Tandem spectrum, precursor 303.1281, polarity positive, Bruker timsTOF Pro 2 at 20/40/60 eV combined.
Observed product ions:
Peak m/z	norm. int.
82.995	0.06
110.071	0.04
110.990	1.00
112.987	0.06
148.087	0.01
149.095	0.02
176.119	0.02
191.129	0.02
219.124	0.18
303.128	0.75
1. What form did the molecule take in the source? [M+H]+
2. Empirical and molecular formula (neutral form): C15H18N4OS
3. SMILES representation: c1(C(=O)N2CCC(c3nnc4n3CCC4)CC2)cccs1
